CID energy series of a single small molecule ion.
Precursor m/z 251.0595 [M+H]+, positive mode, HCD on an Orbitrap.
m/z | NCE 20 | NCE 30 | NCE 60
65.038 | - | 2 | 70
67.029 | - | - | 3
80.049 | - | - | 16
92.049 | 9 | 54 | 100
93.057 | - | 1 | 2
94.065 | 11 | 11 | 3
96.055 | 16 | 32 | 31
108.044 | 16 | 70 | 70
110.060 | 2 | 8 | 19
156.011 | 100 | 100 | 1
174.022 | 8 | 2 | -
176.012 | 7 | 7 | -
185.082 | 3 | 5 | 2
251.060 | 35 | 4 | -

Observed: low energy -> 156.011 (C6H6NO2S+) base peak; high energy -> 92.049 (C6H6N+) base peak.
FRAGMENTS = 156.011 C6H6NO2S+; 96.055 C4H6N3+; 94.065 C6H8N+; 92.049 C6H6N+
FORMULA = C10H10N4O2S
SMILES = Nc1ccc(S(=O)(=O)Nc2ncccn2)cc1
NAME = sulfadiazine
